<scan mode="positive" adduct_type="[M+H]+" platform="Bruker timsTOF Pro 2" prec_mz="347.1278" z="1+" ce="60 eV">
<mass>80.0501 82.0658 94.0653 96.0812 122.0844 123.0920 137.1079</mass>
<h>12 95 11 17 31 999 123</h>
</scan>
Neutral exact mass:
346.1197
Report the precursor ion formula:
C17H20ClN4O2+
Determine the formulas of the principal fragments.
137.1079 C8H13N2+; 123.0920 C7H11N2+; 122.0844 C7H10N2+
Annotation, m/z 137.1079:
C8H13N2+
Neutral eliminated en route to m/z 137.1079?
C9H7ClN2O2
Which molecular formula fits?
C17H19ClN4O2
Unsaturation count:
10
Detected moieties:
methoxy, benzene ring, pyrazole, aryl chloride
Top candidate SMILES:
Cc1nn(C)c(C)c1CCc1nc(-c2cccc(Cl)c2OC)no1
